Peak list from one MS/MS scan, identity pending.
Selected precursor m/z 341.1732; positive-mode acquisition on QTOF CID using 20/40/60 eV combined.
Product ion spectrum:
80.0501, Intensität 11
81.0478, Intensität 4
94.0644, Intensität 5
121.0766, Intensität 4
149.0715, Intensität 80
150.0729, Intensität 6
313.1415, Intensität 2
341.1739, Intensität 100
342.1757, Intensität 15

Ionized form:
[M+H]+
Which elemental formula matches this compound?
C17H20N6O2
Proposed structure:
CCn1c(C)cc2[nH]nc(NC(=O)c3cc(C4CC4)nn3C)c2c1=O
